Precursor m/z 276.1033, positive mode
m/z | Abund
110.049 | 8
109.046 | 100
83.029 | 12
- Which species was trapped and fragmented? [M+H]+
- Top-ranked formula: C15H14FNO3
- Fragment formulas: 109.046 C7H6F+
- Identify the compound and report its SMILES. CCOc1ncccc1C(=O)OCc1ccc(F)cc1
- Which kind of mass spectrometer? Bruker timsTOF Pro 2
- Which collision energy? stepped 20/40/60 eV
- Collision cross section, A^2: 162.3
